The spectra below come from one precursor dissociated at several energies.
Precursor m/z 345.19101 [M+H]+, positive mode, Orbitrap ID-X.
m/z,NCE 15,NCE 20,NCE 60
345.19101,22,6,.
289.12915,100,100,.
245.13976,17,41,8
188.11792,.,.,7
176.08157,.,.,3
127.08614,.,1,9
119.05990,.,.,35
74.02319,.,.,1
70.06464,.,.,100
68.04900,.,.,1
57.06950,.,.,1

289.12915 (C14H17N4O3+) dominates at low energy and 70.06464 (C4H8N+) at high energy.
{"fragments": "289.12915 C14H17N4O3+, 245.13976 C13H17N4O+, 119.05990 C7H7N2+, 70.06464 C4H8N+", "formula": "C18H24N4O3", "smiles": "CC(C)(C)OC(=O)NCC(=O)N1CCC(n2cnc3ccccc32)C1"}
